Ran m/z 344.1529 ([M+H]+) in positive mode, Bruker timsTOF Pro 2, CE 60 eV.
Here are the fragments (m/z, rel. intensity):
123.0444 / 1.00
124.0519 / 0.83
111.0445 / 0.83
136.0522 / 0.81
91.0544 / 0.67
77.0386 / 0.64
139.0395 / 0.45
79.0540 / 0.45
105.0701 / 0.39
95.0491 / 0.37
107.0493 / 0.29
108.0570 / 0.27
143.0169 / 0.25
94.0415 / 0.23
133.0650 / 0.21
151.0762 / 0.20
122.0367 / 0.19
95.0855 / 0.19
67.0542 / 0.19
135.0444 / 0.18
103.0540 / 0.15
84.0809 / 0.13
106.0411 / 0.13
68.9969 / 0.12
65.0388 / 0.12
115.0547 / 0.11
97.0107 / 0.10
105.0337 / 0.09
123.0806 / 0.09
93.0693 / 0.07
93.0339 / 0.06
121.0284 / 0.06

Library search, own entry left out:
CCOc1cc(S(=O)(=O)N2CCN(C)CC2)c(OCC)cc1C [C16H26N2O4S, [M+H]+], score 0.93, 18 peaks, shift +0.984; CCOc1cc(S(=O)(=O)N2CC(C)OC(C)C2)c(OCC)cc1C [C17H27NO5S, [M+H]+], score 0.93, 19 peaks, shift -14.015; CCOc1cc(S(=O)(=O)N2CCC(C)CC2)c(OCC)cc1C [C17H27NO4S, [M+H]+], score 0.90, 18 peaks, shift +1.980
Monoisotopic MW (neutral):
343.1453
Predicted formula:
C16H25NO5S
Does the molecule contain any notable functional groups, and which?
sulfonamide; benzene ring
Candidate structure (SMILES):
CCOc1cc(S(=O)(=O)NCC2CCCO2)c(OCC)cc1C
